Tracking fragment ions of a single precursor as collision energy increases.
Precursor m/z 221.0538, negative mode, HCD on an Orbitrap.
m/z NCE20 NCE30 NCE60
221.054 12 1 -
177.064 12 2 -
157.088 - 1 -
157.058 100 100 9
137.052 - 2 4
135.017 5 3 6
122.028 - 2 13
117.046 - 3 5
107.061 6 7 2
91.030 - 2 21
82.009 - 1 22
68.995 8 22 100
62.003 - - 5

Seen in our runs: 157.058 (C7H7F2N2-) tops the low-energy scan, 68.995 (CF3-) tops the high-energy scan.
Adduct: [M-H]-
Fragments: 177.064 C7H8F3N2-, 157.058 C7H7F2N2-, 91.030 C5H3N2-, 68.995 CF3-
Formula: C8H9F3N2O2
Smiles: c1(C(F)(F)F)ccn(C(CC)C(=O)O)n1
Name: 2-[3-(trifluoromethyl)-1H-pyrazol-1-yl]butanoic acid
